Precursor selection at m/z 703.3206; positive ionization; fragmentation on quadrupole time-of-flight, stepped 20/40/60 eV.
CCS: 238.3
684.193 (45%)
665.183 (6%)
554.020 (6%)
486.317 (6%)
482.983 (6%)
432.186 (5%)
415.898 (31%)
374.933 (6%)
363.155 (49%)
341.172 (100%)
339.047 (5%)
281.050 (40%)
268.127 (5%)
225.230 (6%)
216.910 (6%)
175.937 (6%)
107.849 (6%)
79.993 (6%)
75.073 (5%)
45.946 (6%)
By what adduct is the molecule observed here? [2M+Na]+. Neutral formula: C17H20N6O2. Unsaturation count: 11.
